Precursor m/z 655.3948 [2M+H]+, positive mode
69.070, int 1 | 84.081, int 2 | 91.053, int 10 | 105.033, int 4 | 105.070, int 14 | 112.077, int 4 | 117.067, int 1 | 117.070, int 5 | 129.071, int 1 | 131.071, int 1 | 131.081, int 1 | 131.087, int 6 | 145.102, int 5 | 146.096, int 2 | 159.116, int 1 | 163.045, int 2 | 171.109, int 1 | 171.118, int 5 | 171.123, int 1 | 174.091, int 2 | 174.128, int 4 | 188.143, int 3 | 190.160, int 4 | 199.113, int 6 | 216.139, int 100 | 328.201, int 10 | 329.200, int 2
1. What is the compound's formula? C19H25N3O2
2. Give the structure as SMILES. Cc1noc(C)c1NC(=O)N1CCCC(C)(c2ccccc2)CC1
3. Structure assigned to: N-(3,5-dimethyl-1,2-oxazol-4-yl)-4-methyl-4-phenylazepane-1-carboxamide
4. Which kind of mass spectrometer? Bruker timsTOF Pro 2
5. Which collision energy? 60 eV
6. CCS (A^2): 252.7
